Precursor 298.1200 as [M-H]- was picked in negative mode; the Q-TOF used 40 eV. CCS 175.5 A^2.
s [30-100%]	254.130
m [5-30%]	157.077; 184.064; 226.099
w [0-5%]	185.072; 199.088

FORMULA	C16H17N3O3
PRECURSOR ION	C16H16N3O3-
FRAGMENTS	254.130 C15H16N3O-; 226.099 C13H12N3O-; 157.077 C10H9N2-
SMILES	C(=O)(c1cc(-c2ccc(C)cc2)n[nH]1)N1CCCC1C(=O)O
